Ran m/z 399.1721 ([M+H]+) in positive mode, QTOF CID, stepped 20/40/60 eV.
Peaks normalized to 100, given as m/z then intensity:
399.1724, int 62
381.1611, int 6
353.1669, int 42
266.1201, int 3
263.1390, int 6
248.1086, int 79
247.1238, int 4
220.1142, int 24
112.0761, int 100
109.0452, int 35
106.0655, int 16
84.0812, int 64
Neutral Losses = H2O (water) to 381.1611, CH2O2 (formic acid (or H2O + CO)) to 353.1669
Formula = C22H23FN2O4
Groups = carboxylic acid, amide, benzene ring, piperidine, aryl fluoride
Smiles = O=C(NC(C(=O)O)c1ccccc1)C1CCCN(C(=O)Cc2ccc(F)cc2)C1
